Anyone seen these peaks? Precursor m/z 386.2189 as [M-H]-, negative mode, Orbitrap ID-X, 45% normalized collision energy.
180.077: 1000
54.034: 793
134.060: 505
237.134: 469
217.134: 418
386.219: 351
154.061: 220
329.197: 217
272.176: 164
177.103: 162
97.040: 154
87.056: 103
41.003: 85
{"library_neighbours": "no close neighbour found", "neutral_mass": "387.2270", "formula": "C20H29N5O3", "precursor_ion": "C20H28N5O3-", "fragments": "237.134 C11H17N4O2-; 217.134 C13H17N2O-; 180.077 C8H10N3O2-; 134.060 C8H8NO-; 54.034 C3H4N-", "name": "urapidil", "smiles": "COc1ccccc1N1CCN(CCCNc2cc(=O)n(C)c(=O)n2C)CC1"}
